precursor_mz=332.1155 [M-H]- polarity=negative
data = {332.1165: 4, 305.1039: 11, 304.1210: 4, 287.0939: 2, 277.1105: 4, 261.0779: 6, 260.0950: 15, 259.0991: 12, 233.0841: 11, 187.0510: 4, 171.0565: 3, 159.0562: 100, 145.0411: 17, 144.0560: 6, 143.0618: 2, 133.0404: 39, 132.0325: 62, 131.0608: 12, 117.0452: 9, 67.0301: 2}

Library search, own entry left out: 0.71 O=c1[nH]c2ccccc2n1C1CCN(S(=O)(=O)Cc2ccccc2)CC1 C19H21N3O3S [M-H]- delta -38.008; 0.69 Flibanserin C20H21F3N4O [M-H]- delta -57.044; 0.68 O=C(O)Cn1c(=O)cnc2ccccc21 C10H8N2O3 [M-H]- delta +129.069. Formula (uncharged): C18H15N5O2. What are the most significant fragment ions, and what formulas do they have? 260.0950 C15H10N5-, 259.0991 C16H11N4-, 159.0562 C9H7N2O-, 145.0411 C8H5N2O-, 133.0404 C7H5N2O-. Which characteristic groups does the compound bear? amide; lactam; benzene ring; pyridine; pyrazole. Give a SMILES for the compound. CC1C(=O)Nc2ccccc2N1C(=O)c1cc(-n2cccn2)ccn1. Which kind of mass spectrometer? Bruker timsTOF Pro 2. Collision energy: 40 eV. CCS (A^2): 177.4.
